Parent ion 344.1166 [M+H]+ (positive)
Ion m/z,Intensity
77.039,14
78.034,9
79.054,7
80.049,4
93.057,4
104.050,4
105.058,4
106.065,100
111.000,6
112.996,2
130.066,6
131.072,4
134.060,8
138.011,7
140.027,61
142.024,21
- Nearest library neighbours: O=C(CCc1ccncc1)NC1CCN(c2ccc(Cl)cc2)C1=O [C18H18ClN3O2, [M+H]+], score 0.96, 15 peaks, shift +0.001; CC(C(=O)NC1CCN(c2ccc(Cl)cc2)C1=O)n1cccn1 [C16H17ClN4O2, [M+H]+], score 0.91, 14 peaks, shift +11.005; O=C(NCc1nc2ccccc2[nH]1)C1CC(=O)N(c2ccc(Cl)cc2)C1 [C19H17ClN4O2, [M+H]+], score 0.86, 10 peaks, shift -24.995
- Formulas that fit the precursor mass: C18H18ClN3O2 (+1.7 ppm), C8H16ClF2N9O2 (+2.8 ppm), C15H22ClN3O2S (-8.2 ppm); 66 CHNOPSFCl formulas within 10 ppm
- Elemental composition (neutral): C18H18ClN3O2
- Fragment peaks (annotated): 140.027 C7H7ClN+, 134.060 C8H8NO+, 106.065 C7H8N+, 78.034 C5H4N+, 77.039 C6H5+
- List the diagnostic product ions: 77.039 = phenyl
- Assigned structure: O=C(CCc1ccncc1)NC1CCN(c2cccc(Cl)c2)C1=O
- Instrument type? Bruker timsTOF Pro 2
- Collision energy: 60 eV
- Collision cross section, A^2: 170.2
